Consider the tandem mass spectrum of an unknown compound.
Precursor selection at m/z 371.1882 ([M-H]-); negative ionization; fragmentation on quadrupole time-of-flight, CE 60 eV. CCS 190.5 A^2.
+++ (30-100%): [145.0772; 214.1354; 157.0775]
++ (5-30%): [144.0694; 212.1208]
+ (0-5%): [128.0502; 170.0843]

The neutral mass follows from [M-H]- as 371.1882 + 1.0073 = 372.1955 Da.
formula_candidates=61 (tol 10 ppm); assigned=C23H24N4O; error=+1.2 ppm; rdbe=14
Main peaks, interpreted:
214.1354 C13H16N3-, loss of C10H7NO
212.1208 C13H14N3-, loss of C10H9NO
157.0775 C10H9N2-, loss of C13H14N2O
145.0772 C9H9N2-, loss of C14H14N2O
144.0694 C9H8N2-, loss of C14H15N2O
Cleaved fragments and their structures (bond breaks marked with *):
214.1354 *N1CCCC(c2nc3cc(C)ccc3[nH]2)C1
212.1208 *N1CCCC(c2nc3cc(C)ccc3[nH]2)C1
145.0772 *C(*)c1nc2cc(C)ccc2[nH]1
144.0694 *C(*)c1nc2cc(C)ccc2[nH]1
Taken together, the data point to c12cc(C)ccc1[nH]c(C1CCCN(C(=O)Cc3c[nH]c4ccccc34)C1)n2 (C23H24N4O).
